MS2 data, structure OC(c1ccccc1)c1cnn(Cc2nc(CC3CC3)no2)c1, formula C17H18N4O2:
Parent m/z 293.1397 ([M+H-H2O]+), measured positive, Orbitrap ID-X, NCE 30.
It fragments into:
strong (>30%): 239.093 [C13H11N4O+] 157.076 [C10H9N2+]
medium (5-30%): 236.118 171.092 [C11H11N2+] 170.084 [C11H10N2+] 169.076 [C11H9N2+] 123.055 [C6H7N2O+] 55.054 [C4H7+]
